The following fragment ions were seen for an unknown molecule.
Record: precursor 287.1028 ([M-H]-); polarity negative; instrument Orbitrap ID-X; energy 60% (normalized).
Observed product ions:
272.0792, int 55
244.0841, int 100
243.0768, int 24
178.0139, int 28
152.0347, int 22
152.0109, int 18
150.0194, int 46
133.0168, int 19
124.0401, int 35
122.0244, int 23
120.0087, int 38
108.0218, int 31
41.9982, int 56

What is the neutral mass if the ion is [M-H]-? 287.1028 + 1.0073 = 288.1101 Da.
17 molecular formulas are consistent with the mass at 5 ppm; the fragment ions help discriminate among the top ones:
C10H17ClN6O2 -0.3 ppm, 96%
C9H17N6O3P +0.4 ppm, 91%
C8H13FN8O3 +2.1 ppm, 80%
C15H16N2O4 -3.2 ppm, 100%
Top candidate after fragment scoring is C15H16N2O4 at -3.2 ppm with RDBE 9.
Main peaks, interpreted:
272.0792 C14H12N2O4-, loss of a methyl radical (CH3)
244.0841 C13H12N2O3-, loss of C2H3O
150.0194 C7H4NO3-, loss of C8H11NO
124.0401 C6H6NO2-, loss of C9H9NO2
120.0087 C6H2NO2-, loss of C9H13NO2
108.0218 C6H4O2-, loss of C9H11N2O2
41.9982 CNO-, loss of C14H15NO3; cyanate
Putative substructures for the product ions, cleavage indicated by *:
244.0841 *C=C1CC2C(=O)Nc3cc(O)c(*)cc3C(=O)N2C1
What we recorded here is Oxotomaymycin, with formula C15H16N2O4 and SMILES CC=C1CC2C(=O)Nc3cc(O)c(OC)cc3C(=O)N2C1.
Stereo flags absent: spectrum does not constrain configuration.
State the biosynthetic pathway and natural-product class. Alkaloids / Anthranilic acid alkaloids / Benzodiazepine alkaloids
Known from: Streptomyces achromogenes
